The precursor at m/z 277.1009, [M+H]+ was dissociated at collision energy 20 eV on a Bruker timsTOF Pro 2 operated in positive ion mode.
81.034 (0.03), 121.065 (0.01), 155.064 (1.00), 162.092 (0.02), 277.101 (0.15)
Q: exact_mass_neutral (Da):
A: 276.0932
Q: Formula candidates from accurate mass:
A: C12H10F2N6 (+0.4 ppm), C14H16N2O2S (+1.4 ppm), C12H21O3PS (-4.6 ppm), C16H17ClO2 (+6.9 ppm); 35 CHNOPSFCl formulas within 10 ppm
Q: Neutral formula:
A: C14H16N2O2S
Q: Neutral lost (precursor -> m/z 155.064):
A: C7H6O2
Q: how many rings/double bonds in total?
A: 8
Q: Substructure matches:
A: amide, furan, thiazole
Q: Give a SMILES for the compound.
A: Cc1csc(N(C(=O)CCc2ccco2)C2CC2)n1
Q: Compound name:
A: N-cyclopropyl-3-(furan-2-yl)-N-(4-methyl-1,3-thiazol-2-yl)propanamide
